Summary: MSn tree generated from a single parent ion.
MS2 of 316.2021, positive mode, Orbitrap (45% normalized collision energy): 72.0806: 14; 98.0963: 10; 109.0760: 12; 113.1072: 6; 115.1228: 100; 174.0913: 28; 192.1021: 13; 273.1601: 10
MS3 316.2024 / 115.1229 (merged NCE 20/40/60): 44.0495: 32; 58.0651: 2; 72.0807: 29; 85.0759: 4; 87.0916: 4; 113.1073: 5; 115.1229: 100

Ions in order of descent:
C18H26N3O2+, minus C12H11NO2 gives C6H15N2+
- Adduct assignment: [M+H]+
- Identify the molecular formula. C18H25N3O2
- Please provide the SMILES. CCN1CCN(C(=O)Cc2cccc(N3CCCC3=O)c2)CC1
- Structure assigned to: 1-{3-[2-(4-ethylpiperazin-1-yl)-2-oxoethyl]phenyl}pyrrolidin-2-one
